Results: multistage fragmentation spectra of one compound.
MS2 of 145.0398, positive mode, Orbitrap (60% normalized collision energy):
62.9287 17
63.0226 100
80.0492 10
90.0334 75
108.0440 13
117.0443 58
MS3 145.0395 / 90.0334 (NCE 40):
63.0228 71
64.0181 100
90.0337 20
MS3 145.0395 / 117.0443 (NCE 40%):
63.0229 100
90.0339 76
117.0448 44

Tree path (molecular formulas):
C8H5N2O+, minus C2HNO gives C6H4N+
C8H5N2O+, minus CO gives C7H5N2+
ADDUCT	[M+H-H2O]+
FORMULA	C8H6N2O2
SMILES	O=C(O)c1c[nH]c2cccnc12
